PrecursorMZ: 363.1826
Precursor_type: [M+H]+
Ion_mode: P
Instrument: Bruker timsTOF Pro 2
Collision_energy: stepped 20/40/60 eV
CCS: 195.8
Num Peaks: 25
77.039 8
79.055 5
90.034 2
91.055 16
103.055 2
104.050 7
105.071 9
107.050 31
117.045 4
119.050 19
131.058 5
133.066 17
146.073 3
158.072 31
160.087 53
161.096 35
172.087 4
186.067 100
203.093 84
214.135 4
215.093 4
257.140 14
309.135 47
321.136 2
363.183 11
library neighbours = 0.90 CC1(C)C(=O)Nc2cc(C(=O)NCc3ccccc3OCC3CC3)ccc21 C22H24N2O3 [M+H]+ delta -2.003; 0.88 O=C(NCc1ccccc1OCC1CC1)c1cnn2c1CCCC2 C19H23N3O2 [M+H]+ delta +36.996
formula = C21H22N4O2
precursor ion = C21H23N4O2+
fragments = 309.135 C17H17N4O2+, 203.093 C10H11N4O+, 186.067 C10H8N3O+, 161.096 C11H13O+, 160.087 C9H10N3+, 158.072 C9H8N3+, 119.050 C8H7O+, 107.050 C7H7O+
smiles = Cn1cnc(-c2ccc(C(=O)NCc3ccccc3OCC3CC3)cc2)n1
name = N-{[2-(cyclopropylmethoxy)phenyl]methyl}-4-(1-methyl-1H-1,2,4-triazol-3-yl)benzamide
